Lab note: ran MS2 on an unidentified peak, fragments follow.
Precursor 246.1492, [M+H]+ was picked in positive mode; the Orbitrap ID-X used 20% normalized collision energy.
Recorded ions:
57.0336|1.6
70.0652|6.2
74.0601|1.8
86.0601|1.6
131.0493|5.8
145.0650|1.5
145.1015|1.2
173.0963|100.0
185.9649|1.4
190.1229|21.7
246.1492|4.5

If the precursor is [M+H]+, then M = 246.1492 - 1.0073 = 245.1419 Da.
4 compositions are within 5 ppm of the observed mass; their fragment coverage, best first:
C15H19NO2 +1.4 ppm, 99%
C12H20FNO3 -3.3 ppm, 8%
C8H19N7S -1.4 ppm, 4%
C10H20ClN5 +4.9 ppm, 4%
We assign C15H19NO2, which fits the MS/MS peaks best (+1.4 ppm; RDBE = 7).
Product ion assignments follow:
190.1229 C12H16NO+, loss of C3H4O
173.0963 C12H13O+, loss of C3H7NO
131.0493 C9H7O+, loss of C6H13NO
70.0652 C4H8N+, loss of C11H12O2
Structure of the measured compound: Tasimelteon, C15H19NO2, C1(c2cccc3c2CCO3)CC1CNC(=O)CC.
